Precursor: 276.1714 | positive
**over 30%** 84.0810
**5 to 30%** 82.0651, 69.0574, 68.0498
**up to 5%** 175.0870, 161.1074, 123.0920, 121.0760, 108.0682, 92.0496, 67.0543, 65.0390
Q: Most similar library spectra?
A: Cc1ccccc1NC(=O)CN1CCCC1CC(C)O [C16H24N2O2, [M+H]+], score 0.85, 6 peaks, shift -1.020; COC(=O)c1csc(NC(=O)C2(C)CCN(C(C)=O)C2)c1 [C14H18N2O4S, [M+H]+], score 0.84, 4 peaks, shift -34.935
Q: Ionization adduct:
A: [M+H]+
Q: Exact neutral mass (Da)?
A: 275.1634
Q: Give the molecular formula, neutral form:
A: C15H21N3O2
Q: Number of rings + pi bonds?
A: 7
Q: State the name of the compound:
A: 1-acetyl-N,3-dimethyl-N-(5-methylpyridin-2-yl)pyrrolidine-3-carboxamide
Q: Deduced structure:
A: CC(=O)N1CCC(C)(C(=O)N(C)c2ccc(C)cn2)C1
Q: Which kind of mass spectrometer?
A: Bruker timsTOF Pro 2
Q: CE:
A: 60 eV
Q: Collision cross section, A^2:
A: 157.0
